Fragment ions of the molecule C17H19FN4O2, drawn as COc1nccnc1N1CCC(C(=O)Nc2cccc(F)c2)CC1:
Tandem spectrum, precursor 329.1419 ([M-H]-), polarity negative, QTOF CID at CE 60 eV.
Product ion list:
• (110.041; 100)
• (134.035; 28)
Ion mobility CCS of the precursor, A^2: 195.5
